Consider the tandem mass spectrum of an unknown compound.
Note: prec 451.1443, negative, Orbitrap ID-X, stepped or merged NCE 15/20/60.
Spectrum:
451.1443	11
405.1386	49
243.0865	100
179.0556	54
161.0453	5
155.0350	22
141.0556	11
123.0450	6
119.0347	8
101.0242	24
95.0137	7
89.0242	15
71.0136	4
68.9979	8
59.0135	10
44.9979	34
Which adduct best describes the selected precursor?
[M+HCOO]-
What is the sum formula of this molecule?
C17H26O11
Annotated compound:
Morroniside
Give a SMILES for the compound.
COC(=O)C1=COC(OC2OC(CO)C(O)C(O)C2O)C2C(C)OC(O)CC12
Taxa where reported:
Lonicera tatarica, Lonicera japonica and 6 more
